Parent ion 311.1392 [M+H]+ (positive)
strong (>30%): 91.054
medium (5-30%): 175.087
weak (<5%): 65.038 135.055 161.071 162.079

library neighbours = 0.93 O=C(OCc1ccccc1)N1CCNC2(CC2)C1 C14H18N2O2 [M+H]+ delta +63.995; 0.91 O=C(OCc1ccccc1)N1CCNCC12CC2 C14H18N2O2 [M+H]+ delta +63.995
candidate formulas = C18H18N2O3 (+0.6 ppm), C11H18N8OS (-1.6 ppm), C14H22F3O2P (+3.1 ppm); 21 CHNOPSFCl formulas within 5 ppm
formula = C18H18N2O3
smiles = Cc1nc2c(OCc3ccccc3)cccn2c(=O)c1CCO
instrument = Orbitrap ID-X
collision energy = 60% (normalized)
